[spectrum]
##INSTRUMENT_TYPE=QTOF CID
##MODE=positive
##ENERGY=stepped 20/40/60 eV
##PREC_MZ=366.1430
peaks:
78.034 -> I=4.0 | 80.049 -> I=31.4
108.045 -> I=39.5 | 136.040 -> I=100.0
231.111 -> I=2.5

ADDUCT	[M+H]+
FORMULA	C18H18F3N3O2
SMILES	O=C(Cn1ccccc1=O)N1CCN(c2cccc(C(F)(F)F)c2)CC1
